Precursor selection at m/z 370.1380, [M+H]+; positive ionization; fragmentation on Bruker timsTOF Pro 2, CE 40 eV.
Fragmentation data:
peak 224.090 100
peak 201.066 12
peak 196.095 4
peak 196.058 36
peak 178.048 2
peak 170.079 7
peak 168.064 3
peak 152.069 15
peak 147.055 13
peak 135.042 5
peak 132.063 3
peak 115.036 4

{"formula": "C17H18F3N3O3", "fragments": "224.090 C9H13F3NO2+, 196.058 C7H9F3NO2+, 152.069 C6H9F3N+", "smiles": "O=C(CCn1cnc2ccccc2c1=O)N1CCCC(O)(C(F)(F)F)C1"}
